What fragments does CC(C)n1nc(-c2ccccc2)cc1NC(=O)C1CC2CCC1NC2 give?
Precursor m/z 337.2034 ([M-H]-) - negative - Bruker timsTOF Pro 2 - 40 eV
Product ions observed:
strong (>30%): 158.0720 [C9H8N3-] 295.1576 [C17H19N4O-]
medium (5-30%): 200.1194 [C12H14N3-] 337.2049 [C20H25N4O-]
weak (<5%): 184.0518 [C10H6N3O-]
Ion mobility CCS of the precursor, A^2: 194.8
